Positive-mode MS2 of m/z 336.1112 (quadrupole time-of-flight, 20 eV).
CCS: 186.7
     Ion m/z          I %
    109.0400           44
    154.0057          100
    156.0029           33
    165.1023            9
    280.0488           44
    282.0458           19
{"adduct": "[M+H]+", "neutral_losses": "C4H8 (butene) to 280.0488", "formula": "C16H18ClN3O3", "smiles": "Cc1cc(C(=O)Nc2ccc(C(=O)O)c(Cl)c2)nn1C(C)(C)C"}
